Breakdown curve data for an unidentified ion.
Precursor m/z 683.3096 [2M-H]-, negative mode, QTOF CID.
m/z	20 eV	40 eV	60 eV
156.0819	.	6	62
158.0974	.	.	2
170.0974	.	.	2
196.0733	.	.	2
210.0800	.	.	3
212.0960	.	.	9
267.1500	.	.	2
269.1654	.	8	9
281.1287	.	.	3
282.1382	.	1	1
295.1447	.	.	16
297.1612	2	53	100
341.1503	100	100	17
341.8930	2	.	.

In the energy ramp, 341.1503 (C19H21N2O4-) starts as the base peak and 297.1612 (C18H21N2O2-) ends as it.
Q: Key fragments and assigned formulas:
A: 341.1503 C19H21N2O4-; 297.1612 C18H21N2O2-; 295.1447 C18H19N2O2-; 156.0819 C11H10N-
Q: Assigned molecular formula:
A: C19H22N2O4
Q: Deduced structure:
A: Cc1ccc2nc(C)c(C(=O)N(CC(=O)O)C3CCOCC3)cc2c1
